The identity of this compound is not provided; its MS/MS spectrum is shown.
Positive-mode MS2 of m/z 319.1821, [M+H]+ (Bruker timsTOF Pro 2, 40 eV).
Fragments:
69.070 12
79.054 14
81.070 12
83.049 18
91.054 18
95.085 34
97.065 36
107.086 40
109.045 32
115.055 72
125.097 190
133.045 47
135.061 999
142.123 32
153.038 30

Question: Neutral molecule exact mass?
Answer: 318.1744
Question: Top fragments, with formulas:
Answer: 135.061 C9H8F+; 133.045 C9H6F+; 125.097 C8H13O+; 115.055 C9H7+; 109.045 C7H6F+; 107.086 C8H11+; 97.065 C6H9O+; 95.085 C7H11+
Question: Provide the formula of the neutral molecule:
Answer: C18H23FN2O2
Question: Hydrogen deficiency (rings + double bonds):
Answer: 8
Question: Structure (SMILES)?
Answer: CC1(C)C(NC(=O)NC2CCc3cc(F)ccc32)C2CCOC21
